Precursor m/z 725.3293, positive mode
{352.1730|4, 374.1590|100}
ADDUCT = [2M+Na]+
FORMULA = C19H21N5O2
PRECURSOR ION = C38H42N10NaO4+
INSTRUMENT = Bruker timsTOF Pro 2
COLLISION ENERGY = stepped 20/40/60 eV
CCS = 270.7
